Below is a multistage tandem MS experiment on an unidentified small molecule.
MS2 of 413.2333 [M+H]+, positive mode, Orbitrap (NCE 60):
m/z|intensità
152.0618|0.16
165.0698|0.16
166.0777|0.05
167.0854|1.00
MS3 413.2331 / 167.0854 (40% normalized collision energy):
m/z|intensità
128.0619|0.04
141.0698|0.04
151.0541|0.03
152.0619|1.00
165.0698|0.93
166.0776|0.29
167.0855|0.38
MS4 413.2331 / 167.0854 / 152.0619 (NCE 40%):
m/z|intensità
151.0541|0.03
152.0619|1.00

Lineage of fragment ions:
C26H29N4O+, minus C13H18N4O gives C13H11+, minus CH3 gives C12H8+
Formula	C26H28N4O
Smiles	Cc1cc(C(=O)N2CCN(C(c3ccccc3)c3ccccc3)CC2)nc(C2CC2)n1
